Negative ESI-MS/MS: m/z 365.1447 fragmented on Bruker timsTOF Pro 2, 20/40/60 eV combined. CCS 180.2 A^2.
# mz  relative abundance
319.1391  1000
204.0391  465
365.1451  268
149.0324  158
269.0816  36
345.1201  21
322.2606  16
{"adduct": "[M+HCOO]-", "neutral_mass": "320.1460", "formula": "C13H19F3N4O2", "neutral_losses": "CH2O2 (formic acid from the adduct) to 319.1391", "smiles": "CC1CN(C(=O)NCc2cn(C)nc2C(F)(F)F)CC1CO"}
